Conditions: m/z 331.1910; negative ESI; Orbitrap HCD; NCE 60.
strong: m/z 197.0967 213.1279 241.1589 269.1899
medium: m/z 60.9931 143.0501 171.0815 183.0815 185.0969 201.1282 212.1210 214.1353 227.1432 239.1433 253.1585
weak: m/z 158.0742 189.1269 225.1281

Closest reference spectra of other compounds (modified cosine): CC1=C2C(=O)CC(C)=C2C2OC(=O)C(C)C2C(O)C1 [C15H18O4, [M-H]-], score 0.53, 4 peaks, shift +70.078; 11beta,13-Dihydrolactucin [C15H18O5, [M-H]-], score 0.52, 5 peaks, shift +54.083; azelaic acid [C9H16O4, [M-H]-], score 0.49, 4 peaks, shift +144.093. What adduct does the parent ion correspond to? [M-H]-. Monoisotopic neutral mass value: 332.1988. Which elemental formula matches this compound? C20H28O4. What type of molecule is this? Hydrophenanthrenes. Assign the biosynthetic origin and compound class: Terpenoids / Diterpenoids. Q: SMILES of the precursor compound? C=CC1(C)C=C2C(=O)CC3C(C)(C)CCCC3(C(=O)O)C2(O)CC1. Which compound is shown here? sphaeropsidin C.
